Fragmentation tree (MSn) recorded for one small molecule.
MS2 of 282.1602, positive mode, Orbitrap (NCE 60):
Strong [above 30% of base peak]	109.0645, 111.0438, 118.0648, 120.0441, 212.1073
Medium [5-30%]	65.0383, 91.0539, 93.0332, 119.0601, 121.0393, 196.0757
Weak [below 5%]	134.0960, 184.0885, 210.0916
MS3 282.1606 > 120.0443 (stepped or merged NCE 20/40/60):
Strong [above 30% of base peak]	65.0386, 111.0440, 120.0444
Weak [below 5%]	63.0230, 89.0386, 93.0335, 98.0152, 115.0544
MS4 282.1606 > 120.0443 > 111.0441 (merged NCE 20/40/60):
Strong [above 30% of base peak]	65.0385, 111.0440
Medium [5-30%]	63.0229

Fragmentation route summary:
C17H20N3O+ -(C10H14N2)-> C7H6NO+
- Adduct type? [M+H]+
- Give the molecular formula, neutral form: C17H19N3O
- Can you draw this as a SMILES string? Cc1ccc(N(CC2=NCCN2)c2cccc(O)c2)cc1
- Give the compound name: phentolamine
